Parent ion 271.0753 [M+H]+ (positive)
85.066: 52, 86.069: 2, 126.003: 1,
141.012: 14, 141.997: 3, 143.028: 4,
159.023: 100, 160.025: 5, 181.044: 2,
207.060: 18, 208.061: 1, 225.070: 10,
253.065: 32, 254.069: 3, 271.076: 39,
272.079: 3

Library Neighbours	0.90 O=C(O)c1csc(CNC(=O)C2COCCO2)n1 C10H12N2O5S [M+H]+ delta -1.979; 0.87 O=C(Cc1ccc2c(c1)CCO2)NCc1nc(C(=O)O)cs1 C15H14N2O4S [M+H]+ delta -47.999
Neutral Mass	270.0674
Formula	C11H14N2O4S
Precursor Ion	C11H15N2O4S+
Neutral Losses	H2O (water) to 253.065
Smiles	O=C(O)c1csc(CNC(=O)C2CCCCO2)n1
Name	2-{[(oxan-2-yl)formamido]methyl}-1,3-thiazole-4-carboxylic acid
Instrument	Bruker timsTOF Pro 2
Collision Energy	20 eV
Ccs	160.6
